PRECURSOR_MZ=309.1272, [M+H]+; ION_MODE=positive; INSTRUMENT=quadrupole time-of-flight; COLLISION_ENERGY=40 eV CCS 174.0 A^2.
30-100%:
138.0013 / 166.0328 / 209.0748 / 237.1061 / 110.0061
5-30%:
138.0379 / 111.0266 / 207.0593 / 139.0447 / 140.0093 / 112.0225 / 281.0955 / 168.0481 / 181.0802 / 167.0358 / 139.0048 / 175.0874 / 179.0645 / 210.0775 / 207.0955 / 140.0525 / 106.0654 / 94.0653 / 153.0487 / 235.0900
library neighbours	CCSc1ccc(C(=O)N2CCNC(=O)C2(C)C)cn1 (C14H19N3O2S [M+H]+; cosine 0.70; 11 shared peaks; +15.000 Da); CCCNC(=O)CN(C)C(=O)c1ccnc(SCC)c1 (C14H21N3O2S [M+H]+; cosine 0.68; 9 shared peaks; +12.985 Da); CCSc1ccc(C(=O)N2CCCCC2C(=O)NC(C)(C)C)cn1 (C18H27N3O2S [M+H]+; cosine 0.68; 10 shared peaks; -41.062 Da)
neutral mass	308.1195
candidate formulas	C15H20N2O3S (+1.5 ppm), C15H18ClFN4 (-1.6 ppm), C13H22F2N2S2 (+2.2 ppm), C11H19F2N4O2P (-4.7 ppm), C10H20F4N2O2S (+5.7 ppm); 42 CHNOPSFCl formulas within 10 ppm
formula	C15H20N2O3S
smiles	C(C)OC(=O)C1CCCN1C(=O)c1ccnc(SCC)c1
